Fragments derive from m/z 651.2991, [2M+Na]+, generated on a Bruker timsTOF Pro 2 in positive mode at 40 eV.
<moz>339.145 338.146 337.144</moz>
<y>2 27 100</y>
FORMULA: C17H19FN4O
FRAGMENTS: 337.144 C17H19FN4NaO+
